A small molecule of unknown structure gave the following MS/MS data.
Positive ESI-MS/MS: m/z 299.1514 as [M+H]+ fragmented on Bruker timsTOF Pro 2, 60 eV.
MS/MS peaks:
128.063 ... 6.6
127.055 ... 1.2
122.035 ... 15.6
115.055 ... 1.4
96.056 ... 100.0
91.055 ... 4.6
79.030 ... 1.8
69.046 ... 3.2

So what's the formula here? C16H18N4O2
Name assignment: 3-{[(2S,3R)-2-phenyloxolan-3-yl]methyl}-1-(pyridazin-4-yl)urea
Structure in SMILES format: O=C(NCC1CCOC1c1ccccc1)Nc1ccnnc1
